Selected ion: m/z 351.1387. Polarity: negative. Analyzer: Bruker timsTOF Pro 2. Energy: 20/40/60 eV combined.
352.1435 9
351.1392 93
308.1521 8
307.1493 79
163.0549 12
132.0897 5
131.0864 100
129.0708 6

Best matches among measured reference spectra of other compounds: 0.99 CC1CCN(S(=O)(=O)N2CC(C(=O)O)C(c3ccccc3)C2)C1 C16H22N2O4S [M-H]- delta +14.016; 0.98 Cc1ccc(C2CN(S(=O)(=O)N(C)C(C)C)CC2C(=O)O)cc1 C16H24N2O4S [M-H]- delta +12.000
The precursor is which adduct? [M-H]-
Formula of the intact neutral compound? C17H24N2O4S
Elemental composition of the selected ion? C17H23N2O4S-
Identify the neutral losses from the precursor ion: CO2 (carbon dioxide) to 307.1493
Best-matching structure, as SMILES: Cc1cccc(C2CN(S(=O)(=O)N(C)CC3CC3)CC2C(=O)O)c1
